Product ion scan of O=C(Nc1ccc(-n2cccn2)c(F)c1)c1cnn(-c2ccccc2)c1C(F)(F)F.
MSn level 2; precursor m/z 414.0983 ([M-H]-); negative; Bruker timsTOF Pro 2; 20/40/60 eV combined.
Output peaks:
mz,intensity,formula
211.049,100,C10H6F3N2-
141.046,70,C9H5N2-
414.099,52,C20H12F4N5O-
184.039,11,
92.051,10,C6H6N-
68.996,4,CF3-
202.042,3,C10H5FN3O-
